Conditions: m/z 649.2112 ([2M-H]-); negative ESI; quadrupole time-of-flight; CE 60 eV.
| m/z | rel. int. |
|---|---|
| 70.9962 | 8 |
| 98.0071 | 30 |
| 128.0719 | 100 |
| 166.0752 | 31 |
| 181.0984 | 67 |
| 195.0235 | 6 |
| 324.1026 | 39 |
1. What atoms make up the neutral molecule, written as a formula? C14H19N3O4S
2. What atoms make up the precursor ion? C28H37N6O8S2-
3. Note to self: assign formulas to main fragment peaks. 324.1026 C14H18N3O4S-, 195.0235 C8H7N2O2S-, 181.0984 C9H13N2O2-, 128.0719 C6H10NO2-, 98.0071 C4H4NS-
4. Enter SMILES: C1(C(=O)O)CCCN(C(=O)CN(C)C(=O)c2scnc2C)C1
5. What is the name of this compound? 1-{2-[N-methyl-1-(4-methyl-1,3-thiazol-5-yl)formamido]acetyl}piperidine-3-carboxylic acid
